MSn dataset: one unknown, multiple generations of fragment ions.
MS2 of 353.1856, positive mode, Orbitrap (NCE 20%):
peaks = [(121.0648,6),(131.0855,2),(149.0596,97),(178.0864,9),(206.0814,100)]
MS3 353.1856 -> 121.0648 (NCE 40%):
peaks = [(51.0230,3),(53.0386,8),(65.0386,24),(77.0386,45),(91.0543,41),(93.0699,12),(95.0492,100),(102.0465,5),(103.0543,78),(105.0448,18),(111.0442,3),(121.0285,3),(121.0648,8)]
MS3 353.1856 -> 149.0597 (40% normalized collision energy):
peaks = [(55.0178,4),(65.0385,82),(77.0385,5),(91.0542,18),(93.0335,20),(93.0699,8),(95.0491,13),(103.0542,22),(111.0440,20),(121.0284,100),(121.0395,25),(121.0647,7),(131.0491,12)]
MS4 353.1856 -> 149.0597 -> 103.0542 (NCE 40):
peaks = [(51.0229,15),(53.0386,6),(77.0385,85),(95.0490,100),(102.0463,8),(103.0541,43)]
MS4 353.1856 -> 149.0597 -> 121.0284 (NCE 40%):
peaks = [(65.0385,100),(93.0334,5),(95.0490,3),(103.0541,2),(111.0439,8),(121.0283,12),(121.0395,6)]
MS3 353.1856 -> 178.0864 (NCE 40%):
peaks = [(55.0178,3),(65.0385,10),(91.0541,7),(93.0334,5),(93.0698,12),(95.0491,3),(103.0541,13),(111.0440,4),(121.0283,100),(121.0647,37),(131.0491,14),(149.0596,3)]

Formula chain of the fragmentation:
C21H25N2O3+ -(C13H16N2O2)-> C8H9O+
C21H25N2O3+ -(C12H16N2O)-> C9H9O2+ -(CH2O2)-> C8H7+
C21H25N2O3+ -(C12H16N2O)-> C9H9O2+ -(C2H4)-> C7H5O2+
C21H25N2O3+ -(C11H13NO)-> C10H12NO2+
Adduct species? [M+H]+
What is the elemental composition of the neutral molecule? C21H24N2O3
Structural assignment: CCOc1ccccc1C(=O)NCC(=O)NC1CC(c2ccccc2)C1
